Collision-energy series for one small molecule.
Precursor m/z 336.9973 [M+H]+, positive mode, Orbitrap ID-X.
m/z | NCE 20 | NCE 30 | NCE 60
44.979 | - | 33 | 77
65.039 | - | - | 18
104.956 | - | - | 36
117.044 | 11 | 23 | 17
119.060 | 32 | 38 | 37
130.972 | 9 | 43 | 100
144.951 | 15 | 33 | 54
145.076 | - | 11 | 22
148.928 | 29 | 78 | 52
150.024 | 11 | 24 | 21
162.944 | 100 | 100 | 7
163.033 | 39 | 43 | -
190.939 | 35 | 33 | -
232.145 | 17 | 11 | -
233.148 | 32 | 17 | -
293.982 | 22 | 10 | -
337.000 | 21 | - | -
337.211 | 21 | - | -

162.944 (C5H4ClS2+) dominates at low energy and 130.972 (C5H4ClS+) at high energy.
{"formula": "C13H9ClN4OS2", "smiles": "O=C(CSc1nnnn1-c1ccccc1)c1ccc(Cl)s1"}
